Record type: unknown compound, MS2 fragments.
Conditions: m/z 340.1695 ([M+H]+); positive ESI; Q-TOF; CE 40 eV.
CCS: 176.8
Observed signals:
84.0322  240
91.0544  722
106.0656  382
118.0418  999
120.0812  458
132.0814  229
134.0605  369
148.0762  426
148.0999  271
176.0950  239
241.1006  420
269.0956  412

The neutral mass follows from [M+H]+ as 340.1695 - 1.0073 = 339.1622 Da.
Even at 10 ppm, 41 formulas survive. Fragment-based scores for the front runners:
C14H19F2N7O +0.9 ppm, 100%
C16H25N3O3S +1.7 ppm, 100%
C17H18FN7 +4.3 ppm, 100%
C9H22FN9O2S +6.2 ppm, 100%
C12H21N9OS +9.6 ppm, 100%
Coverage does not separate C16H25N3O3S from C17H18FN7; the formula is C16H25N3O3S (+1.7 ppm, RDBE 6).
Main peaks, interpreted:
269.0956 C12H17N2O3S+, loss of pyrrolidine (C4H9N)
241.1006 C11H17N2O2S+, loss of C5H9NO
148.0762 C9H10NO+, loss of C7H16N2O2S
120.0812 C8H10N+, loss of C8H16N2O3S
91.0544 C7H7+, loss of C9H19N3O3S; benzyl/tropylium
Substructure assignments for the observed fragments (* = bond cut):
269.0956 *Cc1ccc(C(=O)NCCNS(=O)(=O)CC)cc1
91.0544 *Cc1ccc(*)cc1
The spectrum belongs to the C16H25N3O3S compound C1CCCN1Cc1ccc(C(=O)NCCNS(=O)(=O)CC)cc1.
